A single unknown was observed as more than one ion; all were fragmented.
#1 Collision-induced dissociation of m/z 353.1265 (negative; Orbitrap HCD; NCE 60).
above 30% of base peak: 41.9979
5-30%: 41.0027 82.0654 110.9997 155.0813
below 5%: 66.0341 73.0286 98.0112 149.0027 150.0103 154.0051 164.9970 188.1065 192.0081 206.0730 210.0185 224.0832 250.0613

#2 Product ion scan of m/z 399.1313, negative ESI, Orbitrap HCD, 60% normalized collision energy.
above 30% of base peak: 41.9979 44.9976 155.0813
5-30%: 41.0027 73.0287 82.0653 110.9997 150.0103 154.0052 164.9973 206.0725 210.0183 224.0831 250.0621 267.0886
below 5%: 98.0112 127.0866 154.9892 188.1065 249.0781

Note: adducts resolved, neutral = 354.1338 from 353.1265 as [M-H]-, 354.1331 from 399.1313 as [M+HCOO]-.
FORMULA: C17H23ClN2O4
FRAGMENTS: from the [M+HCOO]- precursor, 250.0621 C13H13ClNO2-; 155.0813 C7H11N2O2-; 110.9997 C6H4Cl-; 44.9976 CHO2-; 41.9979 CNO-
SMILES: COC(=O)CCNC(=O)C(CC(C)C)NC(=O)c1ccc(Cl)cc1
